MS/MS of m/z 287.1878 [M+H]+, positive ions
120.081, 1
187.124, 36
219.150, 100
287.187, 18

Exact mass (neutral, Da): 286.1794. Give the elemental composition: C16H22N4O. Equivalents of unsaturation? 8. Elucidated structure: COC1CC(c2ncc[nH]2)N(Cc2cc(C)cc(C)n2)C1. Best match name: 2-{[(2S,4R)-2-(1H-imidazol-2-yl)-4-methoxypyrrolidin-1-yl]methyl}-4,6-dimethylpyridine. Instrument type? Bruker timsTOF Pro 2. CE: 20 eV. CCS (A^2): 165.9.
